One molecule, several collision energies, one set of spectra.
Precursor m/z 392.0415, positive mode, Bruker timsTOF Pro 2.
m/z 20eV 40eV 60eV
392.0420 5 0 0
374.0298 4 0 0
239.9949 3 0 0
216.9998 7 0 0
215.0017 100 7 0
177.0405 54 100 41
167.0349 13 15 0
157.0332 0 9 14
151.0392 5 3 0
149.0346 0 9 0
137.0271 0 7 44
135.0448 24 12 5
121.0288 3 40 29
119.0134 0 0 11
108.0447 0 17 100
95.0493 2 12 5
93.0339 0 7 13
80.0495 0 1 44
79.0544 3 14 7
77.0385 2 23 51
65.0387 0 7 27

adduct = [M+H]+
fragments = 121.0288 C7H5O2+, 108.0447 C6H6NO+, 95.0493 C6H7O+, 93.0339 C6H5O+, 80.0495 C5H6N+, 79.0544 C6H7+, 77.0385 C6H5+, 65.0387 C5H5+
formula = C15H12F3NO6S
smiles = O=C(O)c1ccc(OC)c(S(=O)(=O)Nc2ccccc2OC(F)(F)F)c1
